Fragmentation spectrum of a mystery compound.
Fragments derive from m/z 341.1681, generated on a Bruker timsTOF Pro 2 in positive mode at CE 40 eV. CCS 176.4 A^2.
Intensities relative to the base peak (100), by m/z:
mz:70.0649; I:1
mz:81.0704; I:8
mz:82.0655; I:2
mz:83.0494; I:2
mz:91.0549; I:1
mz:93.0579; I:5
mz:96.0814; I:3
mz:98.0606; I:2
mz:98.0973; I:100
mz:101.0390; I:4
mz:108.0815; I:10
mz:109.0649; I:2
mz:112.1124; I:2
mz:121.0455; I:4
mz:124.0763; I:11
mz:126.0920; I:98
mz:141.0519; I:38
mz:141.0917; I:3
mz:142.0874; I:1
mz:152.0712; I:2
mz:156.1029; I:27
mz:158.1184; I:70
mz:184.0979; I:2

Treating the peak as [M+H]+ leaves a neutral of 341.1681 - 1.0073 = 340.1608 Da.
formula_candidates=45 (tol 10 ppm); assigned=C17H22F2N2O3; error=+2.9 ppm; rdbe=7
The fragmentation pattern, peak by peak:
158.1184 C8H16NO2+, loss of C9H7F2NO
156.1029 C8H14NO2+, loss of C9H9F2NO
141.0519 C8H7F2+, loss of C9H16N2O3
126.0920 C7H12NO+, loss of C10H11F2NO2
101.0390 C8H5+, loss of C9H18F2N2O3
98.0973 C6H12N+, loss of C11H11F2NO3
81.0704 C6H9+, loss of C11H14F2N2O3
These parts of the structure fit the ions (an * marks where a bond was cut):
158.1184 *N1CCC(C(=O)OC)C(C)C1
156.1029 *N1CCC(C(=O)OC)C(C)C1
141.0519 *C(C)c1cccc(F)c1F
98.0973 *C1CCN(*)CC1C
So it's C(=O)(NC(C)c1cccc(F)c1F)N1CCC(C(=O)OC)C(C)C1, which fits C17H22F2N2O3.
Exact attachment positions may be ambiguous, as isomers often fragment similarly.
